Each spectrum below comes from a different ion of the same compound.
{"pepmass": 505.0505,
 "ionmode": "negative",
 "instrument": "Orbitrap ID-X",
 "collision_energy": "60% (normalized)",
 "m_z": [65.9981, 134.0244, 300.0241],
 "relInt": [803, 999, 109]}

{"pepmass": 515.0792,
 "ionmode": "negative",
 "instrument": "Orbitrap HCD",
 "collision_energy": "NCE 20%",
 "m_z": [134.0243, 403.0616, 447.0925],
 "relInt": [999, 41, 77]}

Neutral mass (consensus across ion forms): 470.0811 from 505.0505 as [M+Cl]-; 470.0810 from 515.0792 as [M+HCOO]-
Q: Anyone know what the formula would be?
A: C20H12F6N4O3
Q: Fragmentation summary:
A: from the [M+HCOO]- precursor, 134.0243 C7H4NO2-
Q: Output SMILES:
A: O=C(Nc1cnn(Cc2ccc(C(F)(F)F)cc2C(F)(F)F)c1)c1cc(-c2ccco2)on1
Q: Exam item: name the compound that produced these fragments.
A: Ceapin-A7
